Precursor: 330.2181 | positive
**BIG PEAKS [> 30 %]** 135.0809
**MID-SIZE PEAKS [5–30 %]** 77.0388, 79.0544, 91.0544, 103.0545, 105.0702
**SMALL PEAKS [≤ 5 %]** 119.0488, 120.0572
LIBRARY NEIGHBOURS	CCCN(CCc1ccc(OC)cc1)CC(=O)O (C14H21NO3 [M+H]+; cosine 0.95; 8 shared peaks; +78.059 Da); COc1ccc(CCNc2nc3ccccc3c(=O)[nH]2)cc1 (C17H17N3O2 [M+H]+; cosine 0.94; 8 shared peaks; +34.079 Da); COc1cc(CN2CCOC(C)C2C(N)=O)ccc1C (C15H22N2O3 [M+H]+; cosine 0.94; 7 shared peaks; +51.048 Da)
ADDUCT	[M+H]+
CANDIDATE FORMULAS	C19H27N3O2 (+1.5 ppm), C9H25F2N9O2 (+2.7 ppm), C16H31N3O2S (-8.7 ppm); 19 CHNOPSFCl formulas within 10 ppm
FORMULA	C19H27N3O2
FRAGMENTS	135.0809 C9H11O+, 105.0702 C8H9+, 103.0545 C8H7+, 91.0544 C7H7+, 79.0544 C6H7+
SMILES	COc1ccc(CN2CCCC(c3noc(C(C)C)n3)C2)c(C)c1
INSTRUMENT	Bruker timsTOF Pro 2
COLLISION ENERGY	60 eV
CCS	181.6
